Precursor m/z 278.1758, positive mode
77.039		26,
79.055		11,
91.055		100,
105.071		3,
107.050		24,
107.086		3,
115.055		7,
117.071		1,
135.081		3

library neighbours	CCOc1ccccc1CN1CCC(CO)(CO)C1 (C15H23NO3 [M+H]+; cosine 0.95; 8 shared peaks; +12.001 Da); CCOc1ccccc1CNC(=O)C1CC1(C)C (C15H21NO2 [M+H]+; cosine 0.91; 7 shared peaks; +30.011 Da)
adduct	[M+H]+
neutral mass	277.1678
formula	C16H23NO3
precursor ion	C16H24NO3+
fragments	107.050 C7H7O+; 91.055 C7H7+; 77.039 C6H5+
diagnostic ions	91.055 = benzyl/tropylium, 77.039 = phenyl
smiles	CCOc1ccccc1CNC(=O)C1CCCOC1C
instrument	Bruker timsTOF Pro 2
collision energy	60 eV
ccs	164.1
